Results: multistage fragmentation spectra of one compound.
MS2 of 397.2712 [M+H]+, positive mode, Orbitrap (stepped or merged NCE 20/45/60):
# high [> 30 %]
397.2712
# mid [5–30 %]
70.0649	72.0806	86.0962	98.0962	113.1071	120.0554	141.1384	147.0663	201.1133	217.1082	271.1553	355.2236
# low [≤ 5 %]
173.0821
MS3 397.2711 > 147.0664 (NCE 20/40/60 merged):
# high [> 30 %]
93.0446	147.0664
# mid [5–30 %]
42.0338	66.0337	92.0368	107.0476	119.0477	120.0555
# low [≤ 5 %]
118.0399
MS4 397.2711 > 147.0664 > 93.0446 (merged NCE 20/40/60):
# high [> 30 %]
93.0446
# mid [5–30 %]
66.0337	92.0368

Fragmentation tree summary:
C22H33N6O+ -(C15H26N2O)-> C7H7N4+ -(C2H2N2)-> C5H5N2+
- So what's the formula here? C22H32N6O
- SMILES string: CC(C)N1CCN(CC#CCOC2CCN(c3ccc4nccn4n3)CC2)CC1
